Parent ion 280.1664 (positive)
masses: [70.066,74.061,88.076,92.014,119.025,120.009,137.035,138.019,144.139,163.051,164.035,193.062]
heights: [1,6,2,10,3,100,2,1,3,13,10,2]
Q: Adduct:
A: [M+H]+
Q: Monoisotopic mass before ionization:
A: 279.1583
Q: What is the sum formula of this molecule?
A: C14H21N3O3
Q: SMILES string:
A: CC(C)(C)C1CN(C(=O)c2ccc(C(N)=O)[nH]2)CCO1
Q: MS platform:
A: Bruker timsTOF Pro 2
Q: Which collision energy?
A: 40 eV
Q: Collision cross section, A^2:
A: 170.4
